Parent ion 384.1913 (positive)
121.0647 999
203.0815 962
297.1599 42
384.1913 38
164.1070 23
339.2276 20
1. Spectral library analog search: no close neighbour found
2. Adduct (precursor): [M+H]+
3. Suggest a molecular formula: C21H25N3O4
4. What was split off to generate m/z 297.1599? C3H5NO2
5. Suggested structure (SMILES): COc1ccccc1CN(CCO)C(=O)c1ccc2c(c1)NC(=O)C(C)N2C
6. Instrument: Orbitrap ID-X
7. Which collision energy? 20% (normalized)
